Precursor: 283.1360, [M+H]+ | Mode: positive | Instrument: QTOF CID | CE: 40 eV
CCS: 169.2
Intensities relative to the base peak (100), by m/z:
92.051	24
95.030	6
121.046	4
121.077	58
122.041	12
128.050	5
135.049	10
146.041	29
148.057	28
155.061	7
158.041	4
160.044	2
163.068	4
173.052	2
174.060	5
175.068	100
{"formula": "C16H15FN4", "smiles": "Cc1cccnc1NCc1cnn(-c2ccc(F)cc2)c1"}
